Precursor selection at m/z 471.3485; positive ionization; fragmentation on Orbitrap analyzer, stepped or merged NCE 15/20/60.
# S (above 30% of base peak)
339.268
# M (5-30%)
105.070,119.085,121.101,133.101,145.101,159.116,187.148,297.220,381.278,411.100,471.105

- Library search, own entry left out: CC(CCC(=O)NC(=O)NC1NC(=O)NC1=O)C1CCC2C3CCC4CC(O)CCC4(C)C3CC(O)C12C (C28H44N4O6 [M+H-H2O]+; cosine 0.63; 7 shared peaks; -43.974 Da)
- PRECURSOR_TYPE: [M+H-H2O]+
- Neutral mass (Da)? 488.3502
- What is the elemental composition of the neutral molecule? C30H48O5
- Exercise: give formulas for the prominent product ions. 381.278 C26H37O2+; 339.268 C24H35O+; 187.148 C14H19+; 145.101 C11H13+; 119.085 C9H11+
- What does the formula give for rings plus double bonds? 7
- Chemotaxonomic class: Prenol lipids / Triterpenoids
- Key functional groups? ketone; alcohol; steroid-type tetracycle
- Predicted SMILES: C12CCC3(C)C(C(O)CC4=C5C(C)CC(C(O)C(C)(C)O)OC5CC43C)C1(C)CCC(=O)C2(C)C
- Best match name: alisol F
